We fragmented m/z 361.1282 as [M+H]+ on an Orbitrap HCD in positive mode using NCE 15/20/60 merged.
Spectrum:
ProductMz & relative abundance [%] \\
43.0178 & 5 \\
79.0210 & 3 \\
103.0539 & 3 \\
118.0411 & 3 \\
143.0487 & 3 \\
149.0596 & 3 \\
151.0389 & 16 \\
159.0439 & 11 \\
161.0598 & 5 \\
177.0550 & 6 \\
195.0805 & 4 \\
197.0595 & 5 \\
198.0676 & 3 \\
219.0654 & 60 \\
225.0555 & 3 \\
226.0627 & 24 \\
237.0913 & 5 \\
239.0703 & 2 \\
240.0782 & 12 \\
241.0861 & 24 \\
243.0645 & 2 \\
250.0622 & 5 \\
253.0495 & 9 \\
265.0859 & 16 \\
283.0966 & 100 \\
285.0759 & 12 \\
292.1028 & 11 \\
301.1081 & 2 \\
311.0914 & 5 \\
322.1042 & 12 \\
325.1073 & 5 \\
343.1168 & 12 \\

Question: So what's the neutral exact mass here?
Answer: 360.1209
Question: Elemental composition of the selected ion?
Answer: C19H21O7+
Question: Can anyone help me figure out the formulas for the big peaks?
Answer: 283.0966 C17H15O4+, 241.0861 C15H13O3+, 226.0627 C14H10O3+, 219.0654 C12H11O4+, 151.0389 C8H7O3+
Question: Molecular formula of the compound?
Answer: C19H20O7
Question: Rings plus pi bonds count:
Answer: 10
Question: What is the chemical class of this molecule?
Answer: Organoheterocyclic compounds / Benzofurans
Question: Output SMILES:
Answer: COC(=O)C1C(CC(C)=O)C=CC(O)C12Oc1cc(C)cc(O)c1C2=O
